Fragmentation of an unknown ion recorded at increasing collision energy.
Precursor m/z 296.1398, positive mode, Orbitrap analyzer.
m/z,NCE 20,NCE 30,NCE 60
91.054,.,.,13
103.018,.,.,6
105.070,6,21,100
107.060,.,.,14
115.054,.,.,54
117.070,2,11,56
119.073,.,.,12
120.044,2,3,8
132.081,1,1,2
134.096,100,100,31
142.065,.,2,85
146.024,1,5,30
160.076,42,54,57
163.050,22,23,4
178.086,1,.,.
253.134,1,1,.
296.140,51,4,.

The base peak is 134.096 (C9H12N+) when the collision energy is low and 105.070 (C8H9+) when it is high.
ADDUCT: [M+H]+
FRAGMENTS: 163.050 C8H7N2O2+; 160.076 C10H10NO+; 146.024 C8H4NO2+; 142.065 C10H8N+; 134.096 C9H12N+; 119.073 C8H9N+; 117.070 C9H9+; 115.054 C9H7+
FORMULA: C17H17N3O2
SMILES: NC(=O)c1ccc(NC(=O)N2CCc3ccccc3C2)cc1
